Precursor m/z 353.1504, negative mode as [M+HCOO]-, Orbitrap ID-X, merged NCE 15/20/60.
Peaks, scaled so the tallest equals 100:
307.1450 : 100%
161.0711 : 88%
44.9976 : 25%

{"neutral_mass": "308.1525", "precursor_ion": "C20H21N2O4-", "fragments": "307.1450 C19H19N2O2-", "neutral_losses": "CH2O2 (formic acid from the adduct) to 307.1450", "formula": "C19H20N2O2", "rdbe": "11", "groups": "amide, lactam, benzene ring", "smiles": "O=C(CCCc1ccccc1)Nc1ccc2c(c1)CCC(=O)N2", "name": "N-(2-oxo-1,2,3,4-tetrahydroquinolin-6-yl)-4-phenylbutanamide"}
